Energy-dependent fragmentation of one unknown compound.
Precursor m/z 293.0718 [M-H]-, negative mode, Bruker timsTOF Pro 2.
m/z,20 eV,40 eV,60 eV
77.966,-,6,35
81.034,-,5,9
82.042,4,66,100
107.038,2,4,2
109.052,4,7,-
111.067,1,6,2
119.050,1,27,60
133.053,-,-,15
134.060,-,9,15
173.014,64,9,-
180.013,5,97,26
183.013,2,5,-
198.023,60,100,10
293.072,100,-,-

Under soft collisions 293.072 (C12H13N4O3S-) leads; under hard collisions 82.042 (C3H4N3-) leads.
FRAGMENTS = 198.023 C8H8NO3S-, 180.013 C8H6NO2S-, 173.014 C4H5N4O2S-, 119.050 C8H7O-, 82.042 C3H4N3-, 77.966 NO2S-
FORMULA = C12H14N4O3S
SMILES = O=S(=O)(NCCc1ncn[nH]1)c1cccc2c1OCC2
